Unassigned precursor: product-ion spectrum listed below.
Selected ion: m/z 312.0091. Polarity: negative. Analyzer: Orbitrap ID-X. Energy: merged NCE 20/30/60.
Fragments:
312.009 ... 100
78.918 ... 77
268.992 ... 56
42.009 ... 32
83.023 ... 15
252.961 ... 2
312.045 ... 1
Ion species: [M-H]-. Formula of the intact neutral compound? C10H12BrN5O2. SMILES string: COc1cc(CNc2nn[nH]n2)cc(Br)c1OC.
